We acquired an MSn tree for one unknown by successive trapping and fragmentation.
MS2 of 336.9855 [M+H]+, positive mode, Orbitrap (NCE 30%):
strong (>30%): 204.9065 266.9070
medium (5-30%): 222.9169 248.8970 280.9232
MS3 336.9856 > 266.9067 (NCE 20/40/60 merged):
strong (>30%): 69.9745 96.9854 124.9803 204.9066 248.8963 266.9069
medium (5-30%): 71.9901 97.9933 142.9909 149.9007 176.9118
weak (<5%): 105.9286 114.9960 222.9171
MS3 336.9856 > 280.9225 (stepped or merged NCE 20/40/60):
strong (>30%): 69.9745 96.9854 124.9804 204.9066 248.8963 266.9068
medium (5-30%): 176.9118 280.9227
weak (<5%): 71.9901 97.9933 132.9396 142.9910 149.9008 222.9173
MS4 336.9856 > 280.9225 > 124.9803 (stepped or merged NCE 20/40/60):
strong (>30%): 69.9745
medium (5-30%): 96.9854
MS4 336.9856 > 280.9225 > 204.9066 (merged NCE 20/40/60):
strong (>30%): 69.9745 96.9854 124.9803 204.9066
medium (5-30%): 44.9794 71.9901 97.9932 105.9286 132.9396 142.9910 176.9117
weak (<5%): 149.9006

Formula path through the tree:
C10H14BrN2O4S+ -(C5H10)-> C5H4BrN2O4S+
C10H14BrN2O4S+ -(C4H8)-> C6H6BrN2O4S+ -(C2H5BrO3)-> C4HN2OS+
C10H14BrN2O4S+ -(C4H8)-> C6H6BrN2O4S+ -(C2H4O3)-> C4H2BrN2OS+
1. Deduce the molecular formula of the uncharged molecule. C10H13BrN2O4S
2. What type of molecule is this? Thiazoles
3. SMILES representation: COC(=O)c1nc(NC(=O)OC(C)(C)C)sc1Br
